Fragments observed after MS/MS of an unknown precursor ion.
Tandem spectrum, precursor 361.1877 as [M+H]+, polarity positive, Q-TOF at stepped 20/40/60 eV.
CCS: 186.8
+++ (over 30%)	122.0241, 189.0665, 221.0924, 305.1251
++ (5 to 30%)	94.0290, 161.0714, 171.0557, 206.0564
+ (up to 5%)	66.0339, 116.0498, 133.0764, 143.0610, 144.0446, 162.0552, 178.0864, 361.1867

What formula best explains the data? C18H24N4O4. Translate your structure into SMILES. c1(C)nnc(C2CC(OC)CN2C(=O)c2ccnc(OC(C)CC)c2)o1.
